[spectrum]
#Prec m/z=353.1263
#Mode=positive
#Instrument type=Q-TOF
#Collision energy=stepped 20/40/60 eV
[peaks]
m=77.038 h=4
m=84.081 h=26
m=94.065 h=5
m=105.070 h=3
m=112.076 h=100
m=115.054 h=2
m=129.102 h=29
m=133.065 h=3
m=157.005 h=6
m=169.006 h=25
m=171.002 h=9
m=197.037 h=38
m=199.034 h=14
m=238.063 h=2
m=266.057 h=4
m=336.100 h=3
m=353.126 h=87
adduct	[M+H]+
precursor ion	C17H22ClN2O4+
diagnostic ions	84.081 = tetrahydropyridinium (piperidine type), 77.038 = phenyl
formula	C17H21ClN2O4
smiles	NC(=O)C1CCN(C(=O)Cc2cc(Cl)c3c(c2)OCCCO3)CC1
